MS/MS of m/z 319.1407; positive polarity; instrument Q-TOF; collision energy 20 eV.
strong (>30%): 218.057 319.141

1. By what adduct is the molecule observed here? [M+H]+
2. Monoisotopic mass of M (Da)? 318.1328
3. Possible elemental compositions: C15H18N4O4 (+1.9 ppm), C13H23N2O5P (-3.3 ppm), C17H25Cl2F (+5.3 ppm), C15H18F4N2O (-6.6 ppm), C10H24FN2O6P (-6.8 ppm); 43 CHNOPSFCl formulas within 10 ppm
4. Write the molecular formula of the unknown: C15H18N4O4
5. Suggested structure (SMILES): CCn1c(=O)[nH]c(=O)c2cc(C(=O)NCC3CCOC3)cnc21
6. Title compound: 1-ethyl-2,4-dioxo-N-[(oxolan-3-yl)methyl]-1H,2H,3H,4H-pyrido[2,3-d]pyrimidine-6-carboxamide
